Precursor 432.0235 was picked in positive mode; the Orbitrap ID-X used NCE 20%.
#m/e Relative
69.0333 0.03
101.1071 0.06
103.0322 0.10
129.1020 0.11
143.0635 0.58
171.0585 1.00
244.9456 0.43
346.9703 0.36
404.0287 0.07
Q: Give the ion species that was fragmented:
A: [M+H]+
Q: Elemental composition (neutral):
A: C15H18IN3O2S
Q: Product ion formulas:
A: 346.9703 C11H12IN2OS+; 244.9456 C8H6IO+; 171.0585 C7H11N2OS+; 143.0635 C6H11N2S+; 129.1020 C6H13N2O+
Q: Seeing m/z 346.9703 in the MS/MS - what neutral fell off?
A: C4H7NO
Q: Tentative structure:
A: CCC1C(=O)NCCN1C(=S)NC(=O)c1ccc(C)c(I)c1
